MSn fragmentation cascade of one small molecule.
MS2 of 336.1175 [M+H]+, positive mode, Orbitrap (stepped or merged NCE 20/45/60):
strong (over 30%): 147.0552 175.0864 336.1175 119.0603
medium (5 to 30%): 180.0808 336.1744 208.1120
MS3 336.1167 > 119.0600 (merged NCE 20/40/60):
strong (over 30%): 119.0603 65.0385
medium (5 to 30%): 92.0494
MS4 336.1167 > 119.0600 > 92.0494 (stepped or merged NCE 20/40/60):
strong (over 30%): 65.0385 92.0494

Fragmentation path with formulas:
C19H18N3OS+ -(C12H11NOS)-> C7H7N2+ -(CHN)-> C6H6N+
Formula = C19H17N3OS
Smiles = O=c1[nH]c2ccccc2n1CCCSc1cccc2cccnc12
